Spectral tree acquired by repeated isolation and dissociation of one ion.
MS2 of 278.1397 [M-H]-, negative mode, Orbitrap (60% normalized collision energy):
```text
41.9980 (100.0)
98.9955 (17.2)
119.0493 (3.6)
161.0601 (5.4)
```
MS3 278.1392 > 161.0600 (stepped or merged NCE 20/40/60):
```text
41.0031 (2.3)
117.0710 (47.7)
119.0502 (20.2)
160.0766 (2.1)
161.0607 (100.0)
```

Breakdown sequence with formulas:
C15H20NO4- -(C5H11NO2)-> C10H9O2-
Best-fit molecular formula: C15H21NO4
What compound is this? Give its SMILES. CC(c1ccccc1)C(NC(=O)OC(C)(C)C)C(=O)O
